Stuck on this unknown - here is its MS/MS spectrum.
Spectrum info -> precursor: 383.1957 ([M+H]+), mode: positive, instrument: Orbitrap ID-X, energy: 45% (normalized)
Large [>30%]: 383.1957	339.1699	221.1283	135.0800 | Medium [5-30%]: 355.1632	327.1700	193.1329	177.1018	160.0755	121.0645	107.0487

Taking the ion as [M+H]+, the neutral mass is 383.1957 - 1.0073 = 382.1884 Da.
Q: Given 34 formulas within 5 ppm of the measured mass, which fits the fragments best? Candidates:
C17H27ClN6O2 +0.1 ppm, 100%
C16H27N6O3P +0.5 ppm, 100%
C15H23FN8O3 +1.9 ppm, 100%
C22H26N2O4 -2.2 ppm, 100%
Equal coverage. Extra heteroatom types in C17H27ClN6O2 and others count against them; C22H26N2O4 stands (-2.2 ppm, RDBE 11).
Working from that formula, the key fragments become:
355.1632 C20H23N2O4+, loss of ethylene (C2H4)
339.1699 C20H23N2O3+, loss of C2H4O
327.1700 C19H23N2O3+, loss of C3H4O
221.1283 C12H17N2O2+, loss of C10H10O2
193.1329 C11H17N2O+, loss of C11H10O3
177.1018 C10H13N2O+, loss of C12H14O3
135.0800 C9H11O+, loss of C13H16N2O3
121.0645 C8H9O+, loss of C14H18N2O3
107.0487 C7H7O+, loss of C15H20N2O3; hydroxybenzyl
Verdict: CCOc1ccc(CC(=O)Nc2ccc(N3CCCCC3=O)c(OC)c2)cc1 (formula C22H26N2O4).
